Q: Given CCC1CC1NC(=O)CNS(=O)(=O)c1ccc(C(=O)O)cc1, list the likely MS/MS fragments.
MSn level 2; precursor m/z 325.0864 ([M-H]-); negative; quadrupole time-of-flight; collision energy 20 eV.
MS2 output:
(281.0961 100) <C13H17N2O3S->
(325.0860 33) <C14H17N2O5S->
(141.0018 9) <C6H5O2S->
(156.0126 7) <C6H6NO2S->
(213.0347 3) <C8H9N2O3S->
